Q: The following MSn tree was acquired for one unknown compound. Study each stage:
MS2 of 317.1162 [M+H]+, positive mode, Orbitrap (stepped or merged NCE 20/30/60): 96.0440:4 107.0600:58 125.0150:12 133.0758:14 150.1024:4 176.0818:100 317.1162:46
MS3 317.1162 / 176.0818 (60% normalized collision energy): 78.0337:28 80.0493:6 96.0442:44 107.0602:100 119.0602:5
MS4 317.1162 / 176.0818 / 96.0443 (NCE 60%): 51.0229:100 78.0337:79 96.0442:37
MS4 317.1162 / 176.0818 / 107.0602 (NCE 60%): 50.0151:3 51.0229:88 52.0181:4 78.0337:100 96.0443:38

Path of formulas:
C16H18ClN4O+, minus C7H8ClN gives C9H10N3O+, minus C4H4N2 gives C5H6NO+
C16H18ClN4O+, minus C7H8ClN gives C9H10N3O+, minus C3H3NO gives C6H7N2+
Formula	C16H17ClN4O
Smiles	O=C(NCc1ccc(Cl)cc1)NC1CN(c2ccccn2)C1
